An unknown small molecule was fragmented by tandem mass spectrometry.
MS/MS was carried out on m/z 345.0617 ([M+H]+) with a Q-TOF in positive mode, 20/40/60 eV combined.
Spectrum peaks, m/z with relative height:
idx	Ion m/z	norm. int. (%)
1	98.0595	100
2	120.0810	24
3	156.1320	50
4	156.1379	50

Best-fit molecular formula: C14H18BrFN2O2
Which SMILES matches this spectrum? CCN1CCOC(C(=O)NCc2ccc(F)cc2Br)C1
Any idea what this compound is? N-[(2-bromo-4-fluorophenyl)methyl]-4-ethylmorpholine-2-carboxamide
